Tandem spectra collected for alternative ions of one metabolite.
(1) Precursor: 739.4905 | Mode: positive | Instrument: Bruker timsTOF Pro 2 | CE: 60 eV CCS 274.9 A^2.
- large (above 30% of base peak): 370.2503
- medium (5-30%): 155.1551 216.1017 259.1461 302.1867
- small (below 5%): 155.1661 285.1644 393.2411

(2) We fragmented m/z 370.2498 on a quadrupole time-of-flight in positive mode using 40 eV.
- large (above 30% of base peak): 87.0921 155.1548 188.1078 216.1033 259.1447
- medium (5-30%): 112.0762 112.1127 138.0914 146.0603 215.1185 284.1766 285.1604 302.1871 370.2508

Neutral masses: 369.2416 from 739.4905 as [2M+H]+; 369.2425 from 370.2498 as [M+H]+.
Write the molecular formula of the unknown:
C22H31N3O2
Peak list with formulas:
from the [M+H]+ precursor, 259.1447 C15H19N2O2+; 216.1033 C13H14NO2+; 188.1078 C12H14NO+; 155.1548 C9H19N2+; 87.0921 C4H11N2+
Proposed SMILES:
Cc1cc(C)cc(N2CCC(C(=O)N3CCN(C4CCCC4)CC3)C2=O)c1
